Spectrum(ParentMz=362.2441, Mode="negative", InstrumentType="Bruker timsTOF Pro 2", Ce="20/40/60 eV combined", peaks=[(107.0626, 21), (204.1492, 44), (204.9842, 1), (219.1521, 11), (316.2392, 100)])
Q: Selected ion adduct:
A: [M+HCOO]-
Q: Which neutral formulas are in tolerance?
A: C12H28FN9 (+2.3 ppm), C19H31N3O (-2.6 ppm), C16H32FN3O2 (-6.2 ppm), C17H36NO2P (-7.8 ppm), C18H36ClNO (-8.3 ppm)
Q: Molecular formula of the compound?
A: C19H31N3O
Q: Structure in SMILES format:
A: CC(C)C(C)CC(=O)Nc1ccccc1NC1CCN(C)CC1
